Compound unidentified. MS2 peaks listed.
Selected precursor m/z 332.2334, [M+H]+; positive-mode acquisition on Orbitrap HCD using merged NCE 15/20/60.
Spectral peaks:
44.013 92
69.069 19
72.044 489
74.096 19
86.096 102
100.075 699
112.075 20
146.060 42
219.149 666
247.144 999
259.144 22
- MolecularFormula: C19H29N3O2
- Give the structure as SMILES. CCN(CC)C(=O)NC(Cc1ccccc1)C(=O)N1CCCCC1
